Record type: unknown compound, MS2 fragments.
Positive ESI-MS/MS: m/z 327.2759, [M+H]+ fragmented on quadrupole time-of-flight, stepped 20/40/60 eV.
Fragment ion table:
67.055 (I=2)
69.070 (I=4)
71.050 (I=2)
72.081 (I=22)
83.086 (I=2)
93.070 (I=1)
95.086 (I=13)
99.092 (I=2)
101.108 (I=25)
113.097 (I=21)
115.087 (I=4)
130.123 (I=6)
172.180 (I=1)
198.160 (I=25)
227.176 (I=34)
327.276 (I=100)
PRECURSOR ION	C17H35N4O2+
FRAGMENTS	227.176 C12H23N2O2+, 198.160 C10H20N3O+, 101.108 C5H13N2+
FORMULA	C17H34N4O2
RDBE	3
SMILES	CC(NC(=O)NCC(C)(C)N1CCN(C)CC1)C1CCOCC1
